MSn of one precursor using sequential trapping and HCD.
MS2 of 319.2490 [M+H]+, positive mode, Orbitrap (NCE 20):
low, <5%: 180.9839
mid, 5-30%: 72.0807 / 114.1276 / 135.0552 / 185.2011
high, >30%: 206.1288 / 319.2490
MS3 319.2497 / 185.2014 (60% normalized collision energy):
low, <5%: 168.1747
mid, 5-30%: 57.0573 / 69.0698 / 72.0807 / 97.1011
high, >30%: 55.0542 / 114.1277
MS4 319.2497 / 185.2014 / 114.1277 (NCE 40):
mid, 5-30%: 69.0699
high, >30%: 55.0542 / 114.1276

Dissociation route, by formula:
C18H31N4O+, minus C7H6N2O gives C11H25N2+, minus C4H9N gives C7H16N+
So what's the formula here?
C18H30N4O
Enter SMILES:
CC1CC(C)CN(C(C)(C)CNC(=O)NCc2cccnc2)C1
